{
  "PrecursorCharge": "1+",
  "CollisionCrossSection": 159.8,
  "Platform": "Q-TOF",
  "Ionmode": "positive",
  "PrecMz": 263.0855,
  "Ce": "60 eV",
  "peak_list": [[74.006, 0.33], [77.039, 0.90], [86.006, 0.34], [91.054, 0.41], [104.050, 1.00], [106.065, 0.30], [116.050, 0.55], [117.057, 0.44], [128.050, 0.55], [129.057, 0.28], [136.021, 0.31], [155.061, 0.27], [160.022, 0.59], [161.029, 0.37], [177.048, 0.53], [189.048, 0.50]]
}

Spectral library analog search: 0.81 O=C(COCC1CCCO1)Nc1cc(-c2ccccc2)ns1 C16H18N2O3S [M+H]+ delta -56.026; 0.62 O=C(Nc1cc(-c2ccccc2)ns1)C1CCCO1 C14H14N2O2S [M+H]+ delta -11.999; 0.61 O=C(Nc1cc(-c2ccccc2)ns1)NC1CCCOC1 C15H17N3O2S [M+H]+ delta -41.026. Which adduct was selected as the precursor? [M+H]+. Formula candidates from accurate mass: C21H10 (-0.1 ppm), C13H14N2O2S (+2.4 ppm), C7H17Cl2FN4O (+7.2 ppm), C6H17ClFN4O2P (+7.8 ppm), C14H15O3P (+8.9 ppm); 33 CHNOPSFCl formulas within 10 ppm. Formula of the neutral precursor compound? C13H14N2O2S. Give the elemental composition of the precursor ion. C13H15N2O2S+. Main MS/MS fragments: 189.048 C10H9N2S+; 177.048 C9H9N2S+; 161.029 C9H7NS+; 160.022 C9H6NS+; 86.006 C3H4NS+; 77.039 C6H5+. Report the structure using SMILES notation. CCOCC(=O)Nc1cc(-c2ccccc2)ns1.
